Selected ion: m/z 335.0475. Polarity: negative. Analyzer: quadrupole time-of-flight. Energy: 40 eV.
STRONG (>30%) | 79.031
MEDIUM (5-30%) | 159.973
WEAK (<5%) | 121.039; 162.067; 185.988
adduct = [M-H]-
formula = C15H14Cl2N4O
precursor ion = C15H13Cl2N4O-
smiles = O=C(NC1CCN(c2ccc(Cl)cc2Cl)C1)c1ccnnc1
